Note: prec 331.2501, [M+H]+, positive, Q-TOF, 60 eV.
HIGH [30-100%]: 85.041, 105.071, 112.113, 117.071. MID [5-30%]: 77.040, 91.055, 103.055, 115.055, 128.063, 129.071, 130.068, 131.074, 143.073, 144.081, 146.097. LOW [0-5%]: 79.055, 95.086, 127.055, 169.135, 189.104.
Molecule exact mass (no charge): 330.2420
What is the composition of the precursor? C19H31N4O+
For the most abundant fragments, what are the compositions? 144.081 C10H10N+; 117.071 C9H9+; 112.113 C7H14N+; 105.071 C8H9+; 85.041 C3H5N2O+
What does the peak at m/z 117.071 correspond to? C9H9+
Neutral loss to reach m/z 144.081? C9H21N3O
List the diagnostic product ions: 91.055 = benzyl/tropylium
Formula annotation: C19H30N4O
IHD? 7
What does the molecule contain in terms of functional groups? secondary amine, urea, benzene ring, piperidine
SMILES: CNCCC1CCN(C(=O)NCC2Cc3ccccc3CN2)CC1
